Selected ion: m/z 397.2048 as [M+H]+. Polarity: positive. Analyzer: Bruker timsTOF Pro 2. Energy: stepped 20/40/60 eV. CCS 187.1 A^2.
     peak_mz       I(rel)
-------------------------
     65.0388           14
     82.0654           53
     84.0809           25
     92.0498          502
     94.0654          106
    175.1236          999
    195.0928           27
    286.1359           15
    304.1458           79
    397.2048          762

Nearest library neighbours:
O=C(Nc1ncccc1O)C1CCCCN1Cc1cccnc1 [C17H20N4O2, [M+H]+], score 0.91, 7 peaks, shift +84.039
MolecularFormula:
C22H25FN4O2
List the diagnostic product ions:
84.0809 = tetrahydropyridinium (piperidine type)
Tentative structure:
O=C(Nc1ccc(F)c(N2CCCC2=O)c1)C1CCCCN1Cc1cccnc1
